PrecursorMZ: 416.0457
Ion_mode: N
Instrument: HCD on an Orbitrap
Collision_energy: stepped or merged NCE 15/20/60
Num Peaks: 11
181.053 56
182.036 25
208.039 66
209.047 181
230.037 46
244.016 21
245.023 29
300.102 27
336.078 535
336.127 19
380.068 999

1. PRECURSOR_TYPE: [M+Cl]-
2. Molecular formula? C21H16ClNO4
3. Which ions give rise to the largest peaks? 380.068 C21H15ClNO4-; 336.078 C20H15ClNO2-; 209.047 C13H7NO2-
4. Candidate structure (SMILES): O=C(Nc1ccc(Cl)c(C(=O)O)c1)c1ccc(OCc2ccccc2)cc1
